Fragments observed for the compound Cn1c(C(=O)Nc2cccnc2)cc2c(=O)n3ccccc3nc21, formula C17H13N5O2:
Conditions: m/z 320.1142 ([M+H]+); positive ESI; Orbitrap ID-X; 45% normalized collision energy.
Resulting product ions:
70.065:4 96.044:2 121.039:100[C6H5N2O+] 172.087:3[C10H10N3+] 198.066:4[C11H8N3O+] 200.082:17[C11H10N3O+] 226.061:16[C12H8N3O2+]
